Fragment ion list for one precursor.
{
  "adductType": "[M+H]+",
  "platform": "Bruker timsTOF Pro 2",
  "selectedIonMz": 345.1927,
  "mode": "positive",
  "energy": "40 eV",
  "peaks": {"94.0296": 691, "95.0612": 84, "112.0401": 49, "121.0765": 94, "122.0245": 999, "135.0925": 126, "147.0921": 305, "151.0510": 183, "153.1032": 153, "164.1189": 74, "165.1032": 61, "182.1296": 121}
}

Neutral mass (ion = [M+H]+): 345.1927 - 1.0073 = 344.1854 Da.
Tolerance 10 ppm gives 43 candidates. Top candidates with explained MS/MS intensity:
C15H25FN4O4 -1.6 ppm, 100%
C18H24N4O3 +1.7 ppm, 100%
C12H25N8O2P +4.7 ppm, 100%
C11H21FN10O2 +6.2 ppm, 100%
C15H28N4O3S -8.1 ppm, 100%
Candidate C18H24N4O3 preferred (+1.7 ppm, RDBE 9); candidates such as C15H25FN4O4 achieve the same coverage only with more heteroatom kinds.
Product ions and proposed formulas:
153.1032 C8H13N2O+, loss of C10H12N2O2
151.0510 C7H7N2O2+, loss of C11H18N2O
147.0921 C9H11N2+, loss of C9H14N2O3
122.0245 C6H4NO2+, loss of C12H21N3O
94.0296 C5H4NO+, loss of C13H21N3O2
Structural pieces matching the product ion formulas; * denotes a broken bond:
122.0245 *Oc1ccc(C(*)=O)nc1
94.0296 *Oc1ccc(*)nc1
We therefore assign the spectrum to CC(C)Oc1ccc(C(=O)N2CC(CO)C(c3cnn(C)c3)C2)nc1, a compound of formula C18H24N4O3.
